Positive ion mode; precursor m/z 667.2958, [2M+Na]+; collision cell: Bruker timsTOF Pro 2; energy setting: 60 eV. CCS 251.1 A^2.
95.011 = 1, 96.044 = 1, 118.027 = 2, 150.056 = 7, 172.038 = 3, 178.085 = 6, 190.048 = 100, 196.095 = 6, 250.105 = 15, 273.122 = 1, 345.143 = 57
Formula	C16H22N2O5
Precursor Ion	C32H44N4NaO10+
Smiles	O=C(O)CCN(C(=O)CCn1ccccc1=O)C1CCOCC1
Name	3-[N-(oxan-4-yl)-3-(2-oxo-1,2-dihydropyridin-1-yl)propanamido]propanoic acid
